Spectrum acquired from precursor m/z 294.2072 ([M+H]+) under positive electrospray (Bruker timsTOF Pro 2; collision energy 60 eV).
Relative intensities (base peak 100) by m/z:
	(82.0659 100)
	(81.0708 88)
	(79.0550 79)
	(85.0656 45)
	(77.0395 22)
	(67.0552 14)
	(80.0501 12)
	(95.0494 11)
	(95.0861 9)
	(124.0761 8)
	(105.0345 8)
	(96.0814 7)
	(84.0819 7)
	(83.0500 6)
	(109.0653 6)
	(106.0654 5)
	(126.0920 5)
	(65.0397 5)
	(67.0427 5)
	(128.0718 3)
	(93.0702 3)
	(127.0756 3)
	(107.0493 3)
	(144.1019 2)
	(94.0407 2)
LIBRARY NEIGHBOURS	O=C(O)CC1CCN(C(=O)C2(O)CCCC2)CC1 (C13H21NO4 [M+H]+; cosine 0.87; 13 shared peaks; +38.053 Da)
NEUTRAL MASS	293.1991
CANDIDATE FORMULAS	C17H27NO3 (+2.8 ppm), C15H29F2NS (+3.6 ppm), C15H24FN5 (-5.6 ppm), C12H25F2N5O (-9.5 ppm); 10 CHNOPSFCl formulas within 10 ppm
FORMULA	C17H27NO3
FRAGMENTS	95.0494 C6H7O+; 85.0656 C5H9O+; 82.0659 C5H8N+; 81.0708 C6H9+; 80.0501 C5H6N+; 79.0550 C6H7+; 77.0395 C6H5+; 67.0552 C5H7+
SMILES	CCOC(=O)CC1CCN(C(=O)CC2=CCCCC2)CC1
